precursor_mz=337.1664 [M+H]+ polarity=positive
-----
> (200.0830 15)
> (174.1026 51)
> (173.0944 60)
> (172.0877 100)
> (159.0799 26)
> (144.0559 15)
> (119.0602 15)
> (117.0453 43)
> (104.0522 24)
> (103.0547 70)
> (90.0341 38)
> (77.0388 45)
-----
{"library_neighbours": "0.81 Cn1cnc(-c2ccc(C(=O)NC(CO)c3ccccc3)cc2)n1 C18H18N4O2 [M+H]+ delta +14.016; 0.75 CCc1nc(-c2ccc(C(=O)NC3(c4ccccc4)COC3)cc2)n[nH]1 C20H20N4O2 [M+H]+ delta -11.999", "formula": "C19H20N4O2", "fragments": "200.0830 C11H10N3O+, 174.1026 C10H12N3+, 172.0877 C10H10N3+, 144.0559 C8H6N3+, 103.0547 C8H7+, 90.0341 C6H4N+, 77.0388 C6H5+", "diagnostic_ions": "77.0388 = phenyl", "name": "4-(5-ethyl-1H-1,2,4-triazol-3-yl)-N-(2-hydroxy-1-phenylethyl)benzamide", "smiles": "CCc1nc(-c2ccc(C(=O)NC(CO)c3ccccc3)cc2)n[nH]1", "instrument": "Bruker timsTOF Pro 2", "collision_energy": "60 eV", "ccs": "190.2"}
